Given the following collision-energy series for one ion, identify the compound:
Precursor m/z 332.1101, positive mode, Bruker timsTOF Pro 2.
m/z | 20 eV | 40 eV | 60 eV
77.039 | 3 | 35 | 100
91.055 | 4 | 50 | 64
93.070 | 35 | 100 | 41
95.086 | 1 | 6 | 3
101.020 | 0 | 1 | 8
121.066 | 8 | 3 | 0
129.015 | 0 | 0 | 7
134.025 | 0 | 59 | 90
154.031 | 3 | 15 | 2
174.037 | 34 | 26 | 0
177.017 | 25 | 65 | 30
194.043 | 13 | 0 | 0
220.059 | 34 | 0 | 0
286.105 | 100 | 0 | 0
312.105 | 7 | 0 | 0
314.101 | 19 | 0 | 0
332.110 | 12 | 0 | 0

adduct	[M+H]+
fragments	314.101 C15H15F3NO3+; 286.105 C14H15F3NO2+; 220.059 C9H9F3NO2+; 194.043 C7H7F3NO2+; 93.070 C7H9+; 91.055 C7H7+
formula	C15H16F3NO4
smiles	Cc1occ(C(F)(F)F)c1C(=O)NC1CC2CC(C(=O)O)CC21
name	rac-(1R,5R,6S)-6-[2-methyl-4-(trifluoromethyl)furan-3-amido]bicyclo[3.2.0]heptane-3-carboxylic acid
